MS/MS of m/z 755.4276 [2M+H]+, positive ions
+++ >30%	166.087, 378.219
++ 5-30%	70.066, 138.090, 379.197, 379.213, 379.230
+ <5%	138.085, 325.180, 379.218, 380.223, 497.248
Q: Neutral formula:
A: C23H27N3O2
Q: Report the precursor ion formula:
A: C46H55N6O4+
Q: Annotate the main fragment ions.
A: 378.219 C23H28N3O2+, 166.087 C9H12NO2+, 138.090 C8H12NO+, 70.066 C4H8N+
Q: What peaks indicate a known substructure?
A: 70.066 = pyrrolinium (proline/pyrrolidine immonium)
Q: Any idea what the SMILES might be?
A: O=C(C1CCCN1C(=O)C1CC1)N1CCC(c2cccc3cnccc23)CC1
Q: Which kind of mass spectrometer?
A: Bruker timsTOF Pro 2
Q: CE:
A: stepped 20/40/60 eV
Q: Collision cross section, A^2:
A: 271.3
